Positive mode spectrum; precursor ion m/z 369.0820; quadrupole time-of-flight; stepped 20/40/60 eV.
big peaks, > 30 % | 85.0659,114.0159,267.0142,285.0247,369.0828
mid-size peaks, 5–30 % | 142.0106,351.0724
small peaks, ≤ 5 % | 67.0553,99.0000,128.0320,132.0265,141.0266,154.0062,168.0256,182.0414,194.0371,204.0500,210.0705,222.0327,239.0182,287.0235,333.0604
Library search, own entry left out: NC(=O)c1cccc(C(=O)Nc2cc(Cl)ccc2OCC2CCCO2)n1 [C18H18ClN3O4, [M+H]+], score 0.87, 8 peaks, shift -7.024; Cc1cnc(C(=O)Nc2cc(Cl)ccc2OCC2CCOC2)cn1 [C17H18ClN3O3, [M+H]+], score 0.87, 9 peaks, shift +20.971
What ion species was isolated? [M+H]+
Which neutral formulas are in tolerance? C13H16F3N2O5P (-0.5 ppm), C11H13FN10S2 (-0.8 ppm), C17H15ClF2N2O3 (+2.2 ppm); 160 CHNOPSFCl formulas within 10 ppm
Q: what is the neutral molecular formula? C17H15ClF2N2O3
What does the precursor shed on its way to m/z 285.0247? C5H8O
Which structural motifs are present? amide, benzene ring, pyridine, aryl fluoride, aryl chloride
Can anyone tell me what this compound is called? N-{5-chloro-2-[(oxolan-2-yl)methoxy]phenyl}-3,5-difluoropyridine-2-carboxamide
Please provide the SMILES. O=C(Nc1cc(Cl)ccc1OCC1CCCO1)c1ncc(F)cc1F
